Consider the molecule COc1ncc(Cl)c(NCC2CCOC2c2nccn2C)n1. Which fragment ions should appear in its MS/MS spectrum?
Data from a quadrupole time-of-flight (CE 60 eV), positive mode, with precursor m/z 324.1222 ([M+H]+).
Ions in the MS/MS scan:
strong (>30%): 107.061 [C6H7N2+] 120.069 [C7H8N2+] 121.077 [C7H9N2+] 122.085 [C7H10N2+] 123.092 [C7H11N2+] 133.077 [C8H9N2+] 135.093 143.002 [C5H4ClN2O+] 172.029 [C6H7ClN3O+]
medium (5-30%): 81.045 [C4H5N2+] 83.061 [C4H7N2+] 87.995 95.061 [C5H7N2+] 115.007 [C4H4ClN2+] 119.061 129.022 134.084 [C8H10N2+] 136.051 [C6H6N3O+] 147.092 [C9H11N2+] 153.103 [C8H13N2O+]
CCS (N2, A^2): 168.7
